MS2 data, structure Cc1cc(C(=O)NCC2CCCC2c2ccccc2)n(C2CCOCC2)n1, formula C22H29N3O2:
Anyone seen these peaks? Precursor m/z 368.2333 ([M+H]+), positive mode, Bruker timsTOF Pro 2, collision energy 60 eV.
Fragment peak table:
109.0402 999
91.0547 447
117.0703 71
123.0559 64
81.0708 39
115.0545 26
